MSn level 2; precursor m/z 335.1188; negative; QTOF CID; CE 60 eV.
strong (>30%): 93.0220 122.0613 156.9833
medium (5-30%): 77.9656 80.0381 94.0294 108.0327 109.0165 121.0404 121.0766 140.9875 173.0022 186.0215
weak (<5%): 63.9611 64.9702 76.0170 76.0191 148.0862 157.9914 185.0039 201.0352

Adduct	[M-H]-
Neutral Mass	336.1256
Precursor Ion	C15H19N4O3S-
Fragments	122.0613 C7H8NO-; 94.0294 C5H4NO-; 80.0381 C4H4N2-
Formula	C15H20N4O3S
Smiles	CCOc1ccc(S(=O)(=O)NCC2CCc3nccn3C2)cn1
Name	6-ethoxy-N-({5H,6H,7H,8H-imidazo[1,2-a]pyridin-6-yl}methyl)pyridine-3-sulfonamide
